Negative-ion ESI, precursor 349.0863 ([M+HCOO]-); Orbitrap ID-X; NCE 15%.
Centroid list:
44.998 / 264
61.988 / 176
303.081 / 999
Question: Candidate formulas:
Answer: C15H16N2O3S (-0.2 ppm), C10H19F2O6P (-2.1 ppm), C10H17ClN6OS (+2.6 ppm), C9H17N6O2PS (+3.2 ppm), C10H11F3N6O2 (-4.8 ppm); 31 CHNOPSFCl formulas within 5 ppm
Question: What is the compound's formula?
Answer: C15H16N2O3S
Question: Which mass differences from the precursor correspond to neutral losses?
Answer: CH2O2 (formic acid from the adduct) to 303.081
Question: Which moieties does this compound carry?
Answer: amide, sulfone, aniline nitrogen, benzene ring
Question: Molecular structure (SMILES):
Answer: CS(=O)(=O)c1ccc(NCc2ccc(C(N)=O)cc2)cc1
